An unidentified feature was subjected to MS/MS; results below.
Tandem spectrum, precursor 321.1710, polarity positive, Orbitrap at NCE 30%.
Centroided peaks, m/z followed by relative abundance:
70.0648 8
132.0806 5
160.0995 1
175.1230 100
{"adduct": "[M+H]+", "formula": "C19H20N4O", "smiles": "c1ccc(-c2nnc(CN3CCN(c4ccccc4)CC3)o2)cc1"}
